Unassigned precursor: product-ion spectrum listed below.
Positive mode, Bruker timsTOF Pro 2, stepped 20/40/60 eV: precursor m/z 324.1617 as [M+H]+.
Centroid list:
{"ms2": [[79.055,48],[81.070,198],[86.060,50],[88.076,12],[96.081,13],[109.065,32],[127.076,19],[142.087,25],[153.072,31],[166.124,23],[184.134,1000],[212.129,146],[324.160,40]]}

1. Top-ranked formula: C17H22FNO4
2. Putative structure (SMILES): CC(C)(Oc1ccc(F)cc1)C(=O)NC1CCC(C(=O)O)CC1
